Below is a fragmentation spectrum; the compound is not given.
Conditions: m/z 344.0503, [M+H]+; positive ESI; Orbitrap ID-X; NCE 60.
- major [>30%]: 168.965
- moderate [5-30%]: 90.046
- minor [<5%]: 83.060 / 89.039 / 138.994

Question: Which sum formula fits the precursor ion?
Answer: C15H15BrN5+
Question: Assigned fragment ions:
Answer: 168.965 C7H6Br+; 90.046 C7H6+
Question: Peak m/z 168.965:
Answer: C7H6Br+
Question: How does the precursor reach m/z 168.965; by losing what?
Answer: C8H9N5
Question: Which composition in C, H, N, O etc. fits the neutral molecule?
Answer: C15H14BrN5
Question: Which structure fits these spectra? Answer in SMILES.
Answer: c1(CNc2cc(-n3cc(C)cn3)ncn2)ccc(Br)cc1
